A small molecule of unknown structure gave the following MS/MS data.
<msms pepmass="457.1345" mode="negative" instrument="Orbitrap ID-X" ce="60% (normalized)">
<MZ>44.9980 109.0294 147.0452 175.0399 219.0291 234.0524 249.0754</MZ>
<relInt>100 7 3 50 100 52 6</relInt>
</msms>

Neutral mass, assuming [M+HCOO]-: 457.1345 - 44.9982 = 412.1363 Da.
Candidate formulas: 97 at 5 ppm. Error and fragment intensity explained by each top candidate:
C13H17FN10O5 -1.1 ppm, 100%
C18H19F3N4O4 +1.1 ppm, 100%
C19H24O10 -1.6 ppm, 100%
C16H16N10O4 +1.7 ppm, 100%
Tie-break: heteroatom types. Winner C19H24O10 (-1.6 ppm, RDBE 8); runner-up C16H16N10O4 needs more element kinds.
Breaking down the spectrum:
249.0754 C13H13O5-, loss of C7H12O7
234.0524 C12H10O5-, loss of C8H15O7
109.0294 C6H5O2-, loss of C14H20O10
44.9980 CHO2-, loss of C19H24O10
Substructure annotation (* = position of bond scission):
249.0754 *Oc1c(OC)cc(C)c2c(OC)c(C)c(=O)oc12
Our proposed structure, COc1cc(C)c2c(OC)c(C)c(=O)oc2c1OC1OC(CO)C(O)C(O)C1O, matches the formula C19H24O10.
Identify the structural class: Coumarin glycosides
